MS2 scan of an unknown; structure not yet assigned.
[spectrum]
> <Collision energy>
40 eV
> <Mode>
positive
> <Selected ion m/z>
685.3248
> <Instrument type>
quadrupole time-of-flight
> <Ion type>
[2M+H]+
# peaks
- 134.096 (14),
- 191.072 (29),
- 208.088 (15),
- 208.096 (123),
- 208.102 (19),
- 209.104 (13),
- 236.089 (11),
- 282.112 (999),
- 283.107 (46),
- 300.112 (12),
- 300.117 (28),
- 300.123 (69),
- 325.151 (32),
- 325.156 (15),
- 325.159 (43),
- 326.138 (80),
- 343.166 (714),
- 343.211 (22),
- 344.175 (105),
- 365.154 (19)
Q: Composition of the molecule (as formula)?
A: C19H22N2O4
Q: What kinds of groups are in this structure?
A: amide; alcohol; benzene ring
Q: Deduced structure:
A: Cc1cccc(NC(=O)C(C)Oc2cccc(C(=O)NCCO)c2)c1
Q: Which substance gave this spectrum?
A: N-(2-hydroxyethyl)-3-{1-[(3-methylphenyl)carbamoyl]ethoxy}benzamide
